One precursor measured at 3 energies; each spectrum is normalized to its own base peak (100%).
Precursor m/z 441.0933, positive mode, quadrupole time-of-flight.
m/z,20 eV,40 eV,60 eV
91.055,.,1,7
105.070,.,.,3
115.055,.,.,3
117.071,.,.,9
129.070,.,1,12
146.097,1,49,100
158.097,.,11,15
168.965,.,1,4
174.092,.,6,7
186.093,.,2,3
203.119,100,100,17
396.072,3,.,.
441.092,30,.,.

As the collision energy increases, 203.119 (C12H15N2O+) gives way to 146.097 (C10H12N+) as the dominant ion.
{"adduct": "[M+H]+", "formula": "C21H21BrN4O2", "smiles": "NC(=O)C1(c2ccccc2)CCN(Cc2nc(Cc3cccc(Br)c3)no2)C1"}
